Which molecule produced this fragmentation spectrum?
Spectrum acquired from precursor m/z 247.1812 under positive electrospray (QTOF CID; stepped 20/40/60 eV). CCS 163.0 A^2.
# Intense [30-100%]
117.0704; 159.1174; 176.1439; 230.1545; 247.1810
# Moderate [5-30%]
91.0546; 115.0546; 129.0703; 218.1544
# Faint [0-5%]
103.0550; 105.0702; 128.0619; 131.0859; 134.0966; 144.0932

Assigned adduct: [M+H]+. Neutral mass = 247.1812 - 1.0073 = 246.1739 Da.
Mass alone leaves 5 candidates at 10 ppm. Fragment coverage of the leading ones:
C15H22N2O +2.9 ppm, 99%
C13H27O2P -3.8 ppm, 0%
C14H27ClO -4.5 ppm, 0%
C8H19FN8 +9.2 ppm, 76%
Highest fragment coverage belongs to C15H22N2O, which deviates by +2.9 ppm and has RDBE 6.
Here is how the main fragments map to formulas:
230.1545 C15H20NO+, loss of ammonia (H3N)
218.1544 C14H20NO+, loss of CH3N
176.1439 C12H18N+, loss of C3H5NO
159.1174 C12H15+, loss of C3H8N2O
131.0859 C10H11+, loss of C5H12N2O
129.0703 C10H9+, loss of C5H14N2O
117.0704 C9H9+, loss of C6H14N2O
115.0546 C9H7+, loss of C6H16N2O
91.0546 C7H7+, loss of C8H16N2O; benzyl/tropylium
The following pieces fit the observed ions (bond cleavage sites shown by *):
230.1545 *CCC(=O)N1CCc2ccccc2C1CCC
218.1544 *CC(=O)N1CCc2ccccc2C1CCC
176.1439 *N1CCc2ccccc2C1CCC
159.1174 *CCc1ccccc1C(*)CCC
Structure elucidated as CCCC1c2ccccc2CCN1C(=O)CCN; its formula is C15H22N2O.
Stereochemistry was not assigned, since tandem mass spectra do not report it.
